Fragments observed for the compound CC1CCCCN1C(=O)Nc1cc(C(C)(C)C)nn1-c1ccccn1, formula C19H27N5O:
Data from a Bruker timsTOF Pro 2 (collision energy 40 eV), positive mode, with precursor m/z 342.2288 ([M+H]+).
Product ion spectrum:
ABUNDANT (above 30% of base peak)	243.125 [C13H15N4O+]
LESS ABUNDANT (5-30%)	100.113 [C6H14N+] 144.057 [C8H6N3+] 187.062 [C9H7N4O+]
LOW ABUNDANCE (below 5%)	126.092 [C7H12NO+] 228.101 [C12H12N4O+]
